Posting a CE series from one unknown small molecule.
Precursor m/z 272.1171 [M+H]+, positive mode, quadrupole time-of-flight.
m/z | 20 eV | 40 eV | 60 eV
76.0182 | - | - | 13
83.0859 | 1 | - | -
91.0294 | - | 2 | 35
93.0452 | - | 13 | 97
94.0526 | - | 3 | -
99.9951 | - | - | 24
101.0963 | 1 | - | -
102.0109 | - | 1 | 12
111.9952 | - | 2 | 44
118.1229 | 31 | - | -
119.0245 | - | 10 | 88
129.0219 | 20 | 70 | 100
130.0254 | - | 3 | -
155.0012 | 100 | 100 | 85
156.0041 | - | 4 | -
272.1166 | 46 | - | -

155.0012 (C6H4ClN2O+) rules the low-energy spectrum, and 129.0219 (C5H6ClN2+) rules the high-energy one.
{"formula": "C12H18ClN3O2", "smiles": "CC(C)(C)C(CO)NC(=O)Nc1cncc(Cl)c1"}
